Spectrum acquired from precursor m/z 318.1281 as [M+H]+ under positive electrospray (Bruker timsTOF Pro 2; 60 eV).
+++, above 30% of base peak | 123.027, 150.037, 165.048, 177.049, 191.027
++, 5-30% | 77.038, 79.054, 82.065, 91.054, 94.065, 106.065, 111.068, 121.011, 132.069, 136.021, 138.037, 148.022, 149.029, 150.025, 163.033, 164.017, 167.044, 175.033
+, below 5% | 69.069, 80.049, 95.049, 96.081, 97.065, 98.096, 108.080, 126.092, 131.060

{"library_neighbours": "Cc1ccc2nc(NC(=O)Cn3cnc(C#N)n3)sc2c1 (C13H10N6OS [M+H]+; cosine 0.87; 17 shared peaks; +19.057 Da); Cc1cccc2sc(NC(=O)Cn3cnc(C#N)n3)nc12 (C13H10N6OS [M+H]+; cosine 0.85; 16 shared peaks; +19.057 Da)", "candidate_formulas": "C14H13F2N7 (+2.4 ppm), C16H19N3O2S (+3.2 ppm), C13H20F5NS (-8.9 ppm); 49 CHNOPSFCl formulas within 10 ppm", "formula": "C16H19N3O2S", "smiles": "Cc1ccc2nc(NC(=O)C3NCC34CCOCC4)sc2c1"}
